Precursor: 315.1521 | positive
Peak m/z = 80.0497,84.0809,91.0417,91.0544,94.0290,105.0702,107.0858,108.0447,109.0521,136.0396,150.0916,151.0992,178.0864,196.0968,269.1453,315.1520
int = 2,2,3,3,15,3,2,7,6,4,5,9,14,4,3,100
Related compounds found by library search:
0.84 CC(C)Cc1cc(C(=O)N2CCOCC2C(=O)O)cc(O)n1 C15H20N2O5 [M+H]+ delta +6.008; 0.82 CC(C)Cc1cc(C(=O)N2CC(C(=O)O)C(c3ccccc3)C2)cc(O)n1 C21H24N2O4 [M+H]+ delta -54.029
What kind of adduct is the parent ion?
[M+H]+
Formula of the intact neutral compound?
C15H20F2N2O3
2D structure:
c1(CC(C)C)cc(C(=O)N2CC(F)(F)CC2CO)cc(O)n1
Which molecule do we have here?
4-[4,4-difluoro-2-(hydroxymethyl)pyrrolidine-1-carbonyl]-6-(2-methylpropyl)pyridin-2-ol
Instrument:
Bruker timsTOF Pro 2
Energy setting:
stepped 20/40/60 eV
Collision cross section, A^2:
176.8
